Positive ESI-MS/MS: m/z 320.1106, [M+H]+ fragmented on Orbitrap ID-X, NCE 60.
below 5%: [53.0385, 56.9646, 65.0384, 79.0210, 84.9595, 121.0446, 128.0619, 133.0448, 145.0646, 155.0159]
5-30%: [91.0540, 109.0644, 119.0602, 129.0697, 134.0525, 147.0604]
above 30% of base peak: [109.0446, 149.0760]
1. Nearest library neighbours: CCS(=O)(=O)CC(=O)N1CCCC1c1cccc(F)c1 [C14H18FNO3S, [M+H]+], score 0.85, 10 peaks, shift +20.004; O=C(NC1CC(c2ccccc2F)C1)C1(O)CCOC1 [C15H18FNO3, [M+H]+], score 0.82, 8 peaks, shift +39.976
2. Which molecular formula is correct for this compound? C17H18FNO2S
3. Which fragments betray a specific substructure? 109.0446 = fluorobenzyl, 91.0540 = benzyl/tropylium
4. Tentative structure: Cc1ccc(S(=O)(=O)N2CCCC2c2ccc(F)cc2)cc1
5. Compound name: Ro 67-7476
